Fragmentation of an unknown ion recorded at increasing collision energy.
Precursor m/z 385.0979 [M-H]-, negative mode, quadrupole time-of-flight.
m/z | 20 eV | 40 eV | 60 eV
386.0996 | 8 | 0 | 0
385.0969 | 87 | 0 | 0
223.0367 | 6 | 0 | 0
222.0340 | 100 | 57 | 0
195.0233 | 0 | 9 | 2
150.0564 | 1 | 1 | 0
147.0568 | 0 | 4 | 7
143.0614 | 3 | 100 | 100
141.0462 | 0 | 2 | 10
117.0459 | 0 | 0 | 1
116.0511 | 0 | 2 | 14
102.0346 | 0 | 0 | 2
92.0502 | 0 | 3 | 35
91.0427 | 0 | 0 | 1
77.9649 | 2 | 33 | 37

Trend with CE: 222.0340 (C9H8N3O2S-) dominant early, 143.0614 (C9H7N2-) dominant late.
FRAGMENTS: 222.0340 C9H8N3O2S-; 143.0614 C9H7N2-; 116.0511 C8H6N-; 92.0502 C6H6N-; 77.9649 NO2S-
FORMULA: C18H18N4O4S
SMILES: O=C(O)C(CNS(=O)(=O)c1cnn(-c2ccccc2)c1)Cc1ccccn1
